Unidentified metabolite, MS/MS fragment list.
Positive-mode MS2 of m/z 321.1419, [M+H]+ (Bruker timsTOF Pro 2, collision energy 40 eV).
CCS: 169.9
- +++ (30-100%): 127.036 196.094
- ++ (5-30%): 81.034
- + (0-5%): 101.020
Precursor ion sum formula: C17H19F2N2O2+. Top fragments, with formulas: 196.094 C11H12F2N+; 127.036 C7H5F2+. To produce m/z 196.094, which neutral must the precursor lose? C6H7NO2. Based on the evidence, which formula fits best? C17H18F2N2O2. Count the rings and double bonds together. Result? 9. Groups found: amide; tertiary amine; benzene ring; pyrrolidine; furan; aryl fluoride. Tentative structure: O=C(NCc1ccco1)C1CCCN1Cc1cccc(F)c1F.
